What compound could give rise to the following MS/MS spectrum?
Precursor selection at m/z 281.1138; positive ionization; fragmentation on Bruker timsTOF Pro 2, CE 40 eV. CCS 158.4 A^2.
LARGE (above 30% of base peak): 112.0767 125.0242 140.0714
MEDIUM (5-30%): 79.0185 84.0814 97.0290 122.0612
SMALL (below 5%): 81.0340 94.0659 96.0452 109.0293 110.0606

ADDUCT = [M+H]+
FORMULA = C13H16N2O5
SMILES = CN1CCC(C(=O)NCc2ccc(C(=O)O)o2)CC1=O
